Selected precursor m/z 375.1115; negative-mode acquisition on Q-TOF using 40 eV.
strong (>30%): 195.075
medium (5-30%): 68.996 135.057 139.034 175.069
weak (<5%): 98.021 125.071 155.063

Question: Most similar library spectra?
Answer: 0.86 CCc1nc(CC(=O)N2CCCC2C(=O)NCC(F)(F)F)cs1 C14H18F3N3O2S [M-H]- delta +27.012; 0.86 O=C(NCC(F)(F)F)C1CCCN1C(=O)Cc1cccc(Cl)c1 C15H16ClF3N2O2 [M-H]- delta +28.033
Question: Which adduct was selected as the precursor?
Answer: [M-H]-
Question: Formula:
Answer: C15H19F3N4O2S
Question: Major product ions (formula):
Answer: 195.075 C7H10F3N2O-; 175.069 C7H9F2N2O-; 139.034 C6H7N2S-
Question: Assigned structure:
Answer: Cc1cc(C)nc(SCC(=O)N2CCCC2C(=O)NCC(F)(F)F)n1
Question: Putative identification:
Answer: 1-{2-[(4,6-dimethylpyrimidin-2-yl)sulfanyl]acetyl}-N-(2,2,2-trifluoroethyl)pyrrolidine-2-carboxamide
